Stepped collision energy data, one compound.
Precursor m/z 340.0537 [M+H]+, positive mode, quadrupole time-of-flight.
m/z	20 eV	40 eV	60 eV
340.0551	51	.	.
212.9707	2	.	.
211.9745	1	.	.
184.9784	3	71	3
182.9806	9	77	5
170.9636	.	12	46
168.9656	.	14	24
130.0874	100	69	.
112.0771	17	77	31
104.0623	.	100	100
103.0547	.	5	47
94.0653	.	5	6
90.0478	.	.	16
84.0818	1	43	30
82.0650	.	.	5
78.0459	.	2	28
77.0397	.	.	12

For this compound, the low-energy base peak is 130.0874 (C6H12NO2+) and the high-energy base peak is 104.0623 (C8H8+).
1. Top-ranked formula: C15H18BrNO3
2. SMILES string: O=C(O)C1CCN(C(=O)CCc2ccccc2Br)CC1
